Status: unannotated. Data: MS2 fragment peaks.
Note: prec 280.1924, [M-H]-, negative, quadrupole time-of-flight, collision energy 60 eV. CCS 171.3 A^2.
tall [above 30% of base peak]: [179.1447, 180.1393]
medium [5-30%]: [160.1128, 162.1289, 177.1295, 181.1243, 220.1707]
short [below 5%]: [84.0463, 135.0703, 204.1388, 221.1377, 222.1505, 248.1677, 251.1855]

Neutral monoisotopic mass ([M-H]-): 280.1924 + 1.0073 = 281.1997 Da
Got 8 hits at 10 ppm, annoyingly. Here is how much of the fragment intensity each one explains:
C16H27NO3 +2.1 ppm, 99%
C10H28N5O2P +5.7 ppm, 99%
C14H24FN5 -6.7 ppm, 89%
C9H24FN7O2 +7.6 ppm, 98%
Result: C16H27NO3 (+2.1 ppm, RDBE 4). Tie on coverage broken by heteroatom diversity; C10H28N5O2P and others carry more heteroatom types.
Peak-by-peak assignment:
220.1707 C14H22NO-, loss of C2H4O2
181.1243 C11H17O2-, loss of C5H9NO
180.1393 C11H18NO-, loss of C5H8O2
162.1289 C11H16N-, loss of C5H10O3
160.1128 C11H14N-, loss of C5H12O3
Fragmentation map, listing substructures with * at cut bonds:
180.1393 *NC(=O)C1CCCC2CCCCC21
Everything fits O=C(NC1(CO)CCOC1)C1CCCC2CCCCC21, a C16H27NO3 molecule.
